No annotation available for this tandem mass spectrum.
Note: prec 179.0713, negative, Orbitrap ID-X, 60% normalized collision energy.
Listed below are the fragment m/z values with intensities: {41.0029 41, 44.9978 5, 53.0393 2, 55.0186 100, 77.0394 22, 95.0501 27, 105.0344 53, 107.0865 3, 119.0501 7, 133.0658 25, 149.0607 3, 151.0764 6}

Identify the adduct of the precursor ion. [M-H]-. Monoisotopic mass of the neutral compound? 180.0786. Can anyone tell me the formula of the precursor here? C10H11O3-. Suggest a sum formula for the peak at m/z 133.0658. C9H9O-. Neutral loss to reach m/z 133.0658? CH2O2. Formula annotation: C10H12O3. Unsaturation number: 5. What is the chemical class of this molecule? Organic oxygen compounds > Organooxygen compounds > Carbonyl compounds. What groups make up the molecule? aldehyde, phenol, benzene ring. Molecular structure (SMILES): CCc1cc(O)c(C)c(O)c1C=O.
